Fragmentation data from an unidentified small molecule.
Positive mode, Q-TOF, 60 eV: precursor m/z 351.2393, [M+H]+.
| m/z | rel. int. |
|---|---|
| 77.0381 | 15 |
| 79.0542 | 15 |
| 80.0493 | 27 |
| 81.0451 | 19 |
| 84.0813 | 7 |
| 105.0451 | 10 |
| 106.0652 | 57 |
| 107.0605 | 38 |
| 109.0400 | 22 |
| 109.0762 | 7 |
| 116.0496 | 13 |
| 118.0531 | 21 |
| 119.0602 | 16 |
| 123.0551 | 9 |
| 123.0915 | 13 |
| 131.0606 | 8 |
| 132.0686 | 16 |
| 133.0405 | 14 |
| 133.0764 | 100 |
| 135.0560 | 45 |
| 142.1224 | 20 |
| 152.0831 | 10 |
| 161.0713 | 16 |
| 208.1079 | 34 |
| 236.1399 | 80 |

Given [M+H]+, one obtains M = 351.2393 - 1.0073 = 350.2320 Da.
Accurate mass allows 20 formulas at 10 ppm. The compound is C18H30N4O3 (+0.7 ppm, 6 rings plus double bonds).
Fragments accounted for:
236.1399 C12H18N3O2+, loss of C6H13NO
208.1079 C10H14N3O2+, loss of C8H17NO
135.0560 C7H7N2O+, loss of C11H24N2O2
133.0764 C8H9N2+, loss of C10H22N2O3
118.0531 C7H6N2+, loss of C11H25N2O3
109.0400 C5H5N2O+, loss of C13H26N2O2
107.0605 C6H7N2+, loss of C12H24N2O3
106.0652 C7H8N+, loss of C11H23N3O3
80.0493 C5H6N+, loss of C13H25N3O3
Fragment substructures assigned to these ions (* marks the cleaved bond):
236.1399 *CCN(C)C(=O)c1c[nH]nc1C1CCOCC1
208.1079 *N(C)C(=O)c1c[nH]nc1C1CCOCC1
The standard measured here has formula C18H30N4O3 and structure CC1CN(CCN(C)C(=O)c2c[nH]nc2C2CCOCC2)CC(C)O1.
